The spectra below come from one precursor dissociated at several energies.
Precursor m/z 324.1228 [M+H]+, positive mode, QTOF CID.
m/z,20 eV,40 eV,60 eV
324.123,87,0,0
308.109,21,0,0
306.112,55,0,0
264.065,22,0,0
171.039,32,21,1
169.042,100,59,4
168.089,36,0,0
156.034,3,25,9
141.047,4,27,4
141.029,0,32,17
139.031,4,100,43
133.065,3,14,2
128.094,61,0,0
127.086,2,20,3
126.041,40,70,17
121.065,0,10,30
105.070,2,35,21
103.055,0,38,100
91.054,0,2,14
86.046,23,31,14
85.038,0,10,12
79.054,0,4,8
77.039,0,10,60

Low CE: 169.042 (C9H10ClO+) most intense. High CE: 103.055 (C8H7+) most intense.
Fragments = 306.112 C14H17ClN5O+, 264.065 C11H11ClN5O+, 169.042 C9H10ClO+, 168.089 C6H10N5O+, 141.047 C8H10Cl+, 139.031 C8H8Cl+, 133.065 C9H9O+, 128.094 C4H10N5+
Formula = C14H18ClN5O2
Smiles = CCCn1nnc(NC(=O)COc2cc(C)c(Cl)c(C)c2)n1
